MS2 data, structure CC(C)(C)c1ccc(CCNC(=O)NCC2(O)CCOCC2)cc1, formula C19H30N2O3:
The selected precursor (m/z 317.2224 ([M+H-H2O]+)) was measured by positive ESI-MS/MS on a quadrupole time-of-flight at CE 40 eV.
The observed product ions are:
67.0548 <14>, 68.0496 <7>, 69.0706 <6>, 77.0385 <4>, 79.0539 <18>, 80.0498 <3>, 84.0801 <25>, 96.0804 <43>, 97.0651 <100>, 114.0909 <44>, 148.0735 <5>, 161.1336 <17>
